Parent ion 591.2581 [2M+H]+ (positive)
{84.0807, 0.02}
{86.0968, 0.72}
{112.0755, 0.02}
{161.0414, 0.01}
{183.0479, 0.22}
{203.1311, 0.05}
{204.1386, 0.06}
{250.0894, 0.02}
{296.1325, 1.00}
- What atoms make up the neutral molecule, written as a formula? C15H21NO3S
- Exercise: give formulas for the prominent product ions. 296.1325 C15H22NO3S+; 204.1386 C13H18NO+; 203.1311 C13H17NO+; 183.0479 C9H11O2S+; 86.0968 C5H12N+
- Predicted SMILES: CCS(=O)(=O)c1cccc(CC(=O)N2CCCCC2)c1
- Instrument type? Bruker timsTOF Pro 2
- Collision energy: 60 eV
- Collision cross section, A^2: 228.3
